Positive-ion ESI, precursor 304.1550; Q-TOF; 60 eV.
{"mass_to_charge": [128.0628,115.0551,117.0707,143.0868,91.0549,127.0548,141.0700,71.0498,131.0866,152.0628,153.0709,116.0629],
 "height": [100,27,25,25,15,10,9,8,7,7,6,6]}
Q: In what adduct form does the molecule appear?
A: [M+H]+
Q: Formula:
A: C17H21NO4
Q: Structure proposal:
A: O=C(O)c1ccccc1C1CCN(C(=O)C2CCCO2)CC1
